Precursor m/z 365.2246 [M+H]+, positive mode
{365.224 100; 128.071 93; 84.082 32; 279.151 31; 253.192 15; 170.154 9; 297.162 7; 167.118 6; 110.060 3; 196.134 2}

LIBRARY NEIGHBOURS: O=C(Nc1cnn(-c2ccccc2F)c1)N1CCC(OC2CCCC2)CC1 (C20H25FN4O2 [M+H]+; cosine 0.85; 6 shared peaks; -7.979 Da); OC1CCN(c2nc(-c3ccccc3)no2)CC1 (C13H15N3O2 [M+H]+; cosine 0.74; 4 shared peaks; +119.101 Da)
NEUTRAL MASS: 364.2162
CANDIDATE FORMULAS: C20H29FN2O3 (+3.0 ppm), C16H28N8S (+4.3 ppm), C17H31ClF2N4 (-8.8 ppm); 35 CHNOPSFCl formulas within 10 ppm
FORMULA: C20H29FN2O3
PRECURSOR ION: C20H30FN2O3+
FRAGMENTS: 279.151 C15H20FN2O2+; 128.071 C6H10NO2+; 84.082 C5H10N+
DIAGNOSTIC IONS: 84.082 = tetrahydropyridinium (piperidine type)
RDBE: 7
SMILES: C(=O)(NCC(C)Oc1ccc(F)cc1)N1CCC(OC2CCCC2)CC1
INSTRUMENT: Bruker timsTOF Pro 2
COLLISION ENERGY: 20 eV
CCS: 196.6
